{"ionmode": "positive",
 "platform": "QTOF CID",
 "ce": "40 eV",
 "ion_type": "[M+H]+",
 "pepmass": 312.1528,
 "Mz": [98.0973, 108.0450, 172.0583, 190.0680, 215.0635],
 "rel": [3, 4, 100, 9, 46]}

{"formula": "C15H19F2N3O2", "smiles": "C=C1CCN(C(=O)NCc2cc(OCC(F)F)ccn2)CC1"}
